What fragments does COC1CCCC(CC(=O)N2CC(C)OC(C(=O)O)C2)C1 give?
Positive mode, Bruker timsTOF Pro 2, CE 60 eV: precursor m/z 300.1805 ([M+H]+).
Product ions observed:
66.047 ... 4 / 67.055 ... 5 / 70.066 ... 8 / 72.081 ... 11 / 77.039 ... 32 / 79.054 ... 38 / 81.070 ... 81 / 82.066 ... 8 / 84.043 ... 5 / 93.071 ... 27 / 95.085 ... 100 / 100.076 ... 29 / 103.055 ... 4 / 105.071 ... 12 / 146.083 ... 4
